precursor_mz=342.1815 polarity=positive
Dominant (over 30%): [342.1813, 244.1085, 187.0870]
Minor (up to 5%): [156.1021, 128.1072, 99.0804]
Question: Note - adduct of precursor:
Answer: [M+H]+
Question: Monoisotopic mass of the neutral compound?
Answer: 341.1739
Question: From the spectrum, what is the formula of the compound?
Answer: C19H23N3O3
Question: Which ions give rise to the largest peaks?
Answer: 244.1085 C13H14N3O2+, 187.0870 C11H11N2O+, 156.1021 C8H14NO2+, 128.1072 C7H14NO+
Question: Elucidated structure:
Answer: O=C(CNC(=O)CC(C)(C)C)Nc1cnccc1Oc1ccccc1
Question: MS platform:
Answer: Bruker timsTOF Pro 2
Question: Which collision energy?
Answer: 20 eV
Question: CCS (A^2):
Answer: 186.1
